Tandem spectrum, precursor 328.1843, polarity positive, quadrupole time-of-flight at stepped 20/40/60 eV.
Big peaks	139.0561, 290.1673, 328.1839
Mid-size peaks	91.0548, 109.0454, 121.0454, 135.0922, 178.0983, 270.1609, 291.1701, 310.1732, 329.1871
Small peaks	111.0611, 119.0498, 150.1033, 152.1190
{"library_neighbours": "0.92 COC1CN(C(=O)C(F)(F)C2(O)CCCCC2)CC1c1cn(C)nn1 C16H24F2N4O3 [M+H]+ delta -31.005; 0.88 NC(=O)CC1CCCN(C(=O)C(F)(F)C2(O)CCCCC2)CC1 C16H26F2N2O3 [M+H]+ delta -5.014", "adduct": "[M+H]+", "formula": "C16H23F2N3O2", "precursor_ion": "C16H24F2N3O2+", "smiles": "n1ccc(C2CCN(C(=O)C(F)(F)C3(O)CCCCC3)CC2)[nH]1"}
